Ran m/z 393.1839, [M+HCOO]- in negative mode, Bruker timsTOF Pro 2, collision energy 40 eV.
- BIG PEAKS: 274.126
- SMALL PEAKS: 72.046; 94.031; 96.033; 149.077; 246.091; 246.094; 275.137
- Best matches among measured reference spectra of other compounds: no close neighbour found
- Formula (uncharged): C19H25FN2O3
- Write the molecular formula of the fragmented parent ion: C20H26FN2O5-
- Structure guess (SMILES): CNC(=O)CC1(O)CCCN(C(=O)C2(c3cccc(F)c3)CCC2)C1
